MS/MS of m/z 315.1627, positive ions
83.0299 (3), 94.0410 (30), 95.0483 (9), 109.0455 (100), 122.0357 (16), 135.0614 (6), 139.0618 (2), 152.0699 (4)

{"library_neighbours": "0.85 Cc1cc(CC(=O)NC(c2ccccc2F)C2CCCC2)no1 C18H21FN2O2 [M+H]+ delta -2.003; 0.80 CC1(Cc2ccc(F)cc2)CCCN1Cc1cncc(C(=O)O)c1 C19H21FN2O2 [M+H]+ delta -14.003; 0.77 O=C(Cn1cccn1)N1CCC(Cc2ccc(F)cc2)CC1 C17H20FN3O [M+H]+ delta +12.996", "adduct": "[M+H]+", "candidate_formulas": "C14H20F2N4O2 (0.0 ppm), C17H19FN4O (+3.6 ppm), C12H26O9 (-7.2 ppm), C12H19F5N4 (+7.8 ppm), C14H25F3O2S (+8.6 ppm); 34 CHNOPSFCl formulas within 10 ppm", "formula": "C17H19FN4O", "fragments": "152.0699 C6H8N4O+, 135.0614 C9H8F+, 122.0357 C5H4N3O+, 109.0455 C7H6F+", "diagnostic_ions": "109.0455 = fluorobenzyl", "smiles": "n1ccnc(N)c1C(=O)NCC1(c2ccc(F)cc2)CCCC1", "instrument": "Bruker timsTOF Pro 2", "collision_energy": "40 eV"}
